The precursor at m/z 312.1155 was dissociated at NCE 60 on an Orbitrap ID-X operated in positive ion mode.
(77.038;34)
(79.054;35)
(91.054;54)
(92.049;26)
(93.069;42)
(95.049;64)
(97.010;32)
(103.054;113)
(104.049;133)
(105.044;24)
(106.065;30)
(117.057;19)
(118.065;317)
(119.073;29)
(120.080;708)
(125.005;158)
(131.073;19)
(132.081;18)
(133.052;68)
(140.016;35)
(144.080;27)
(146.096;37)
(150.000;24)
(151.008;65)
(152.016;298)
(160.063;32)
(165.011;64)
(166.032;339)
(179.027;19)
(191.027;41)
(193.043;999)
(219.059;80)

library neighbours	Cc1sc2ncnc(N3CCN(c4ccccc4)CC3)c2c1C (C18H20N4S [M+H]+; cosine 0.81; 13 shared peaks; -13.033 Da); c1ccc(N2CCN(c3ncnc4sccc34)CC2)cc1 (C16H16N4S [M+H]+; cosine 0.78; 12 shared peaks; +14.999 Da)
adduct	[M+H]+
neutral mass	311.1092
formula	C17H17N3OS
fragments	193.043 C9H9N2OS+; 152.016 C7H6NOS+; 120.080 C8H10N+; 118.065 C8H8N+; 104.049 C7H6N+
smiles	Oc1ccc2nc(N3CCN(c4ccccc4)CC3)sc2c1
